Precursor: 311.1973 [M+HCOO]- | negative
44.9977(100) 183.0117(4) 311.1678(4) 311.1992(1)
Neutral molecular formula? C15H26N2O2. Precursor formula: C16H27N2O4-. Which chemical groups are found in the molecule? urea. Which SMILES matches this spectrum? O=C(NC1CCOC1)NC1CCC2CCCCC2C1. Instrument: Orbitrap ID-X. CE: merged NCE 15/20/60.
